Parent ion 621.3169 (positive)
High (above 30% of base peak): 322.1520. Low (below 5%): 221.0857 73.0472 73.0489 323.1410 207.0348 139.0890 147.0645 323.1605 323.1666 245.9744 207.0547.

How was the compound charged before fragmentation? [2M+Na]+. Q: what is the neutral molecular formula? C17H21N3O2. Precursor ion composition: C34H42N6NaO4+. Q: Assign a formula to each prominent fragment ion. 322.1520 C17H21N3NaO2+. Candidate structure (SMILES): CCc1cc(C(=O)NCC2CCOC2c2ccccc2)[nH]n1. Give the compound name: 3-ethyl-N-{[(2S,3R)-2-phenyloxolan-3-yl]methyl}-1H-pyrazole-5-carboxamide. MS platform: Bruker timsTOF Pro 2. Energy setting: 60 eV. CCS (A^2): 236.1.
